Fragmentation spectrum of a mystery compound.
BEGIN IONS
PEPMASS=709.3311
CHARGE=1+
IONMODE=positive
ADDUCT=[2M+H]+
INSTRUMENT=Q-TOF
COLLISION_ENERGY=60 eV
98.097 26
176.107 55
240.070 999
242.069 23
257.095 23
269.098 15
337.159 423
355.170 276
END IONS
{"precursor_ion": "C34H53N4O8S2+", "fragments": "240.070 C11H14NO3S+; 176.107 C11H14NO+", "formula": "C17H26N2O4S", "smiles": "CC(C)CNS(=O)(=O)c1ccc(C(=O)N2CCC(C)C(O)C2)cc1"}
